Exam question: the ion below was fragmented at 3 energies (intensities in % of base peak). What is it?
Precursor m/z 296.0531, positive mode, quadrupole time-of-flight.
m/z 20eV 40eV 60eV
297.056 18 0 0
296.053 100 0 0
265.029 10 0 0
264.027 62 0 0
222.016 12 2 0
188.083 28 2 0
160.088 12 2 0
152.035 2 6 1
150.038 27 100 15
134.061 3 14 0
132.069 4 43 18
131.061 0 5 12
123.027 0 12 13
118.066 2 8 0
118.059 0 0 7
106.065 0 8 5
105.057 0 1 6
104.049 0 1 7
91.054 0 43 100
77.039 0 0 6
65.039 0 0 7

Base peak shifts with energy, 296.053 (C12H14N3O2S2+) first, then 91.054 (C7H7+) at the top of the ramp.
1. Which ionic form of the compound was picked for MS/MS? [M+H]+
2. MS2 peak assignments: 264.027 C11H10N3OS2+; 222.016 C9H8N3S2+; 91.054 C7H7+
3. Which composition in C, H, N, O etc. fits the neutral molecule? C12H13N3O2S2
4. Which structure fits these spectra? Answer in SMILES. COC(=O)CSc1nnc(Nc2cccc(C)c2)s1
